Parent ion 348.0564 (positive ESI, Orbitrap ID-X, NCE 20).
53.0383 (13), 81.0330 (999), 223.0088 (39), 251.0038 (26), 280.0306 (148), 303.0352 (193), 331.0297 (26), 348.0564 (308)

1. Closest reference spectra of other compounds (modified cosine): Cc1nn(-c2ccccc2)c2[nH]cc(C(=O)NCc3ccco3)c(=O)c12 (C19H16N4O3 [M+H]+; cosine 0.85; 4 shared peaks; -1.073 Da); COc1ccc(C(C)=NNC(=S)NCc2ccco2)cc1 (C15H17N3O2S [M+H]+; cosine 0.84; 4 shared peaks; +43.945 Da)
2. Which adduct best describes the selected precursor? [M+H]+
3. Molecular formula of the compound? C16H14ClN3O2S
4. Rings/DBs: 11
5. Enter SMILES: c1ccc(CNC(=O)Cc2csc(Nc3cccc(Cl)c3)n2)o1
